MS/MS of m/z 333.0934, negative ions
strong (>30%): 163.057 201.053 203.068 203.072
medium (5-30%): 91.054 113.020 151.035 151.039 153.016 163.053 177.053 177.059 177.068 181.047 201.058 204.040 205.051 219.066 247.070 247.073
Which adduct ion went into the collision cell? [M-H]-. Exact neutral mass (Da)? 334.1017. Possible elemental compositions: C16H18F4OS (-2.3 ppm), C18H16F2O4 (-3.0 ppm), C11H18F4N2O3S (+9.7 ppm); 88 CHNOPSFCl formulas within 10 ppm. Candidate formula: C18H16F2O4. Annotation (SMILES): CC(C)(Oc1cc2c(cc1-c1ccc(F)c(F)c1)CCO2)C(=O)O. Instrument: Bruker timsTOF Pro 2. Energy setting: 60 eV. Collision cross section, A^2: 181.0.
